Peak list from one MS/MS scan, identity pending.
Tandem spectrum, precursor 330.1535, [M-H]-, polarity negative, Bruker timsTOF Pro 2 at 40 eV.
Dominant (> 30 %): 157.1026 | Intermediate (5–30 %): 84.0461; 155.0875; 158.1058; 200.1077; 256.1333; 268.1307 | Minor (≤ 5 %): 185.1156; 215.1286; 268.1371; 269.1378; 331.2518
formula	C19H25NO2S
smiles	O=C(NCC1(O)CCSCC1)C1CC12CCCc1ccccc12
name	N-[(4-hydroxythian-4-yl)methyl]-3',4'-dihydro-2'H-spiro[cyclopropane-1,1'-naphthalene]-3-carboxamide
